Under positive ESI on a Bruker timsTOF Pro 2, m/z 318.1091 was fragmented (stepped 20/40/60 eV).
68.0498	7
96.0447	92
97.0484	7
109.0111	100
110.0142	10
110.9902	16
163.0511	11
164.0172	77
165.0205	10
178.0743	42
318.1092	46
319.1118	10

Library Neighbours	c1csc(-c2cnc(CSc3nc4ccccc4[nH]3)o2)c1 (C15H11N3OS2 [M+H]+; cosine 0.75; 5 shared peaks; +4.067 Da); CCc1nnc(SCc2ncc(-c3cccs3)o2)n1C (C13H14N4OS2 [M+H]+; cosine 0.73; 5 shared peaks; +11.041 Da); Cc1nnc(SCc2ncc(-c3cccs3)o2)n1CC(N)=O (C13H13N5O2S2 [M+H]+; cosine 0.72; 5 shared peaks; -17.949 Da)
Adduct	[M+H]+
Candidate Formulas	C15H15N3O5 (+2.1 ppm), C12H19N3O5S (-8.6 ppm), C7H18Cl2FN9 (-8.8 ppm); 51 CHNOPSFCl formulas within 10 ppm
Formula	C15H15N3O5
Smiles	COc1ccc(-c2noc(=O)n2Cc2cc(C)no2)cc1OC
